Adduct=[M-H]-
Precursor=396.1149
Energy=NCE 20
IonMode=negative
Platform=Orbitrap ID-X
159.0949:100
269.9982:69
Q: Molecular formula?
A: C18H24ClN3O3S
Q: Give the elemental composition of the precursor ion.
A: C18H23ClN3O3S-
Q: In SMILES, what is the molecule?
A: COc1ccc(Cl)cc1NC(=O)CC1SC(=NC(C)C)N(C(C)C)C1=O
